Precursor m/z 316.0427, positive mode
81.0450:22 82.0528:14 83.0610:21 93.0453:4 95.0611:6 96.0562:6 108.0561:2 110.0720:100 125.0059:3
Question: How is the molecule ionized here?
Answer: [M+H]+
Question: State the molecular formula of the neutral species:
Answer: C11H13N3O4S2
Question: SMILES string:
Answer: Cc1cc(S(=O)(=O)N(C)c2ccn(C)n2)sc1C(=O)O
Question: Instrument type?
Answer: Bruker timsTOF Pro 2
Question: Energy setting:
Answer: 60 eV
Question: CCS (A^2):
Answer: 166.5
